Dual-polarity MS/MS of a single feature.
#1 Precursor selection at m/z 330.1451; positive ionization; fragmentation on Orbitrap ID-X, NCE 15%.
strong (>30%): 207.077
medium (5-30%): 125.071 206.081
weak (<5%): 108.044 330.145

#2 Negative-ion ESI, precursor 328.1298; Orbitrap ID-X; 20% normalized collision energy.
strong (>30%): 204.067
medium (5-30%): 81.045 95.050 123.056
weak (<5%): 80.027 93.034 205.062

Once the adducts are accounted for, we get 329.1378 from 330.1451 as [M+H]+, 329.1371 from 328.1298 as [M-H]-.
Formula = C17H19N3O4
Fragments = from the [M-H]- precursor, 205.062 C10H9N2O3-, 204.067 C11H10NO3-, 123.056 C6H7N2O-, 95.050 C6H7O-, 81.045 C4H5N2-
Smiles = COc1ccc(NC(=O)CCC(=O)NN=Cc2ccc(C)o2)cc1
